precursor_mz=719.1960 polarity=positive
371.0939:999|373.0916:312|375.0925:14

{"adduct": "[2M+Na]+", "formula": "C18H18ClFN2O2", "precursor_ion": "C36H36Cl2F2N4NaO4+", "rdbe": "10", "instrument": "Bruker timsTOF Pro 2", "collision_energy": "20 eV", "ccs": "251.7"}
